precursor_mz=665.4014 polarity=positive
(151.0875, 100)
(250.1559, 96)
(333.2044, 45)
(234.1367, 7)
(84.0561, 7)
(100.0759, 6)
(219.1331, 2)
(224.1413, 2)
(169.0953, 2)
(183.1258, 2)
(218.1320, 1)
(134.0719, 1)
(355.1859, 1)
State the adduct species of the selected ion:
[2M+H]+
Assigned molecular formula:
C16H24N6O2
Output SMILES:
COC1CC(c2nncn2C)N(C(=O)c2cc(C(C)(C)C)n[nH]2)C1
MS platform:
Bruker timsTOF Pro 2
Energy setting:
60 eV
CCS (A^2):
257.9
